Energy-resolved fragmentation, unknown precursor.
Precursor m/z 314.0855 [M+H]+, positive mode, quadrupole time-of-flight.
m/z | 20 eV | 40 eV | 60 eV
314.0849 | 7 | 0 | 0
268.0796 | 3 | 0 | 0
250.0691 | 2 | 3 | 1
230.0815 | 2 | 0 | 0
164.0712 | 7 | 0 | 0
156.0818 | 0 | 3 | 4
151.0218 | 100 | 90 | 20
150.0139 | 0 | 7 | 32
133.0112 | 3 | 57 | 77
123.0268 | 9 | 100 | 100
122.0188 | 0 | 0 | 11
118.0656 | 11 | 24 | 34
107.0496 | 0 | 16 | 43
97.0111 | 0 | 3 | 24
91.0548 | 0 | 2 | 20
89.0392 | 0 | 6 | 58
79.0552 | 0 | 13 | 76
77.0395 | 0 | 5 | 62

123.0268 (C7H7S+) becomes the base peak at high energy, while 151.0218 (C8H7OS+) holds that role at low energy.
Q: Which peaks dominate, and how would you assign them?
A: 151.0218 C8H7OS+, 150.0139 C8H6OS+, 133.0112 C8H5S+, 123.0268 C7H7S+, 122.0188 C7H6S+, 118.0656 C8H8N+, 107.0496 C7H7O+, 97.0111 C5H5S+
Q: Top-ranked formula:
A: C17H15NO3S
Q: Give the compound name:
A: rac-1-[(1R,2R)-2-(thiophen-3-yl)cyclopropanecarbonyl]-2,3-dihydro-1H-indole-3-carboxylic acid
Q: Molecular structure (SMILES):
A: O=C(O)C1CN(C(=O)C2CC2c2ccsc2)c2ccccc21
